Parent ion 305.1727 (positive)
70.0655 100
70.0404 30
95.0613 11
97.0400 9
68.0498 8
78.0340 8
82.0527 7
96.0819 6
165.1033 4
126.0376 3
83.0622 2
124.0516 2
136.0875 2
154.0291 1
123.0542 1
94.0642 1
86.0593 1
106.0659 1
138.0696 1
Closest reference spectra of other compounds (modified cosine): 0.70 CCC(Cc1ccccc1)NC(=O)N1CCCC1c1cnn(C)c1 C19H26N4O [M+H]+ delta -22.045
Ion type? [M+H]+
Which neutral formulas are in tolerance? C14H20N6O2 (+2.1 ppm), C8H22F2N6O4 (-5.4 ppm), C22H21F (+8.9 ppm), C9H18F2N10 (-9.8 ppm); 23 CHNOPSFCl formulas within 10 ppm
Which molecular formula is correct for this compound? C14H20N6O2
Key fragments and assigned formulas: 97.0400 C4H5N2O+; 96.0819 C6H10N+; 95.0613 C5H7N2+; 82.0527 C4H6N2+; 78.0340 C5H4N+; 70.0655 C4H8N+; 70.0404 C2H4N3+; 68.0498 C4H6N+
Any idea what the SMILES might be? C(=O)(CCn1cncn1)N1CCCC1c1noc(C(C)C)n1
Putative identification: 1-{2-[5-(propan-2-yl)-1,2,4-oxadiazol-3-yl]pyrrolidin-1-yl}-3-(1H-1,2,4-triazol-1-yl)propan-1-one
MS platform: Bruker timsTOF Pro 2
Collision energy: 60 eV
Collision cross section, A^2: 172.0
